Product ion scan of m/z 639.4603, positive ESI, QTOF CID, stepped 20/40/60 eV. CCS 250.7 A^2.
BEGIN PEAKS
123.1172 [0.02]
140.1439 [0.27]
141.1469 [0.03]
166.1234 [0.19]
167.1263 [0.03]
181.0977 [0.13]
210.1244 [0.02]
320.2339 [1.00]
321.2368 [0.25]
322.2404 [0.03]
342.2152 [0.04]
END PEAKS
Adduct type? [2M+H]+. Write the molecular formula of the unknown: C18H29N3O2. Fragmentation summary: 320.2339 C18H30N3O2+, 181.0977 C9H13N2O2+, 166.1234 C10H16NO+, 140.1439 C9H18N+. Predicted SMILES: Cc1noc(C)c1CCCNC(=O)N1CC(C)C2CCCCC21.
